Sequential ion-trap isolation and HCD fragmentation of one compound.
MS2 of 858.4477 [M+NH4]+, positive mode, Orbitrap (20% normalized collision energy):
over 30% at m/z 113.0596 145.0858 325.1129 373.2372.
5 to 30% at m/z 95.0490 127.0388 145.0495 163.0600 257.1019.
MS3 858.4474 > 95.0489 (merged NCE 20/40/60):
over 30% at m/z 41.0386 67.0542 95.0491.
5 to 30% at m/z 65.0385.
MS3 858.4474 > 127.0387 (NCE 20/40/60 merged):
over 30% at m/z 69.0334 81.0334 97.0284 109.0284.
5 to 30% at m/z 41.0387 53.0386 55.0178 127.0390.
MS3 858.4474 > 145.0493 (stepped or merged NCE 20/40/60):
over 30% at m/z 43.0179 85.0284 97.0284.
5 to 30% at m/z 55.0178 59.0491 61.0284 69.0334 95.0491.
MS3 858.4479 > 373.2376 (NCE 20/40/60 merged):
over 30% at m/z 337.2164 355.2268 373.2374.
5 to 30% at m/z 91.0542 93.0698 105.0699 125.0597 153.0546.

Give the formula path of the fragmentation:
C42H68NO17+ -(C36H61NO16)-> C6H7O+
C42H68NO17+ -(C36H61NO14)-> C6H7O3+
C42H68NO17+ -(C36H59NO13)-> C6H9O4+
C42H68NO17+ -(C19H35NO13)-> C23H33O4+
Determine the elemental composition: C42H64O17
Candidate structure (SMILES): COC1CC(OC2CCC3(C)C(CCC45CCC(C6=CC(=O)OC6)C(C)(CCC43)C5=O)C2)OC(C)C1OC1OC(COC2OC(CO)C(O)C(O)C2O)C(O)C(O)C1O
